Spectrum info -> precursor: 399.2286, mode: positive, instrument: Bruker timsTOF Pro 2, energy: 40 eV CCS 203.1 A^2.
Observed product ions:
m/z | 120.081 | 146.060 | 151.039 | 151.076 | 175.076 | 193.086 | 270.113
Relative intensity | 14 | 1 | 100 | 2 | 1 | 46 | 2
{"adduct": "[M+H]+", "neutral_mass": "398.2206", "precursor_ion": "C23H31N2O4+", "fragments": "193.086 C11H13O3+, 151.039 C8H7O3+, 120.081 C8H10N+", "formula": "C23H30N2O4", "rdbe": "10", "groups": "amide, methoxy, tertiary amine, benzene ring, morpholine", "smiles": "COc1ccc(C(=O)Nc2cc(CN3CCOCC3)ccc2C)c(OC(C)C)c1"}
